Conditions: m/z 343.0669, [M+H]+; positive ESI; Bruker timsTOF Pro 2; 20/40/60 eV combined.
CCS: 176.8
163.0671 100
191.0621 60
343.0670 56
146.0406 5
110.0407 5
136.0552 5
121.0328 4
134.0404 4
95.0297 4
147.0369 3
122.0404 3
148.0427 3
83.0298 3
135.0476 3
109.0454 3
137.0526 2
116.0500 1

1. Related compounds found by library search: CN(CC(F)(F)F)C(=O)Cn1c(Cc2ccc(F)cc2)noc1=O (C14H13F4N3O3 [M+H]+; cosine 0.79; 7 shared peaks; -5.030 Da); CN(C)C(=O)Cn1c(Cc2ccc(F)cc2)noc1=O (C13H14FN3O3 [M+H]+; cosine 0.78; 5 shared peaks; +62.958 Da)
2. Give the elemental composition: C16H11FN4O2S
3. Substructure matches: benzene ring, thiophene, pyrimidine, aryl fluoride
4. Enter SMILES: c1nc2ccsc2c(=O)n1Cc1nc2cc(F)ccc2n(C)c1=O
